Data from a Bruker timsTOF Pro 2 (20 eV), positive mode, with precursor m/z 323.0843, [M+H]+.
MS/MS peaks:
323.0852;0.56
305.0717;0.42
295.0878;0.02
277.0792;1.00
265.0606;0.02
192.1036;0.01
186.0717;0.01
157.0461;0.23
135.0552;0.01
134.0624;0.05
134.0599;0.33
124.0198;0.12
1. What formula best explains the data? C15H12F2N2O4
2. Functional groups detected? carboxylic acid, amide, benzene ring, pyridine
3. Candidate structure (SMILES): C(=O)(NCc1ccccc1OC(F)F)c1ccc(C(=O)O)nc1
4. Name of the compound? 5-({[2-(difluoromethoxy)phenyl]methyl}carbamoyl)pyridine-2-carboxylic acid
